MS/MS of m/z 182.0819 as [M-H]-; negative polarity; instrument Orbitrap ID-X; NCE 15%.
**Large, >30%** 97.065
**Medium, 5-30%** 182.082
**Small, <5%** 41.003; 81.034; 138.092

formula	C9H13NO3
smiles	CCC(C(=O)O)c1c(C)noc1C
